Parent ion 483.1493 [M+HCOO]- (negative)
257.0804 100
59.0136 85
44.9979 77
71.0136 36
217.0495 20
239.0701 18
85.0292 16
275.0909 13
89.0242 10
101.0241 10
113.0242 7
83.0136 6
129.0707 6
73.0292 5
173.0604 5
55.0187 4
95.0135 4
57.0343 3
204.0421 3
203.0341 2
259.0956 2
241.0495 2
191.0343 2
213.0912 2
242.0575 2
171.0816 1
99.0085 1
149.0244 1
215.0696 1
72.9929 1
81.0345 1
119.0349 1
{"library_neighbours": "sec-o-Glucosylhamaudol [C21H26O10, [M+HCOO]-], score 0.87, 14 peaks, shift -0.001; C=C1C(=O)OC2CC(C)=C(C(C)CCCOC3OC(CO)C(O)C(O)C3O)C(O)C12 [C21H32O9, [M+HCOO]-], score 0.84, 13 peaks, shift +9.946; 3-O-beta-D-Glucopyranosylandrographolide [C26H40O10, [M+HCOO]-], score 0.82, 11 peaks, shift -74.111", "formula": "C21H26O10", "precursor_ion": "C22H27O12-", "class": "Benzopyrans / 1-benzopyrans", "name": "Monnieriside g", "smiles": "Cc1cc(=O)c2c(O)c3c(cc2o1)OC(C(C)(C)OC1OC(CO)C(O)C(O)C1O)C3", "reported_from": "Cnidium monnieri", "instrument": "Orbitrap ID-X", "collision_energy": "NCE 60%"}
